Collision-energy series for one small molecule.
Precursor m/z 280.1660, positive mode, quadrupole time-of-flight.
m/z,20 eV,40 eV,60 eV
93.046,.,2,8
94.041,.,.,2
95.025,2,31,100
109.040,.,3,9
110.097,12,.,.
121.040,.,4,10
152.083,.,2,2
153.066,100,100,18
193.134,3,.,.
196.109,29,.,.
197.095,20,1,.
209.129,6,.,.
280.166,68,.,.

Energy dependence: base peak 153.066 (C7H9N2O2+) at low CE -> 95.025 (C4H3N2O+) at high CE.
- Determine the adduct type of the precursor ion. [M+H]+
- Major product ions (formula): 196.109 C9H14N3O2+; 153.066 C7H9N2O2+; 110.097 C7H12N+; 95.025 C4H3N2O+
- Which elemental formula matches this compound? C14H21N3O3
- Inferred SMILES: COCCn1ccc(C(=O)N2CCOC(C3CC3)C2)n1
- Which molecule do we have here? 2-cyclopropyl-4-[1-(2-methoxyethyl)-1H-pyrazole-3-carbonyl]morpholine
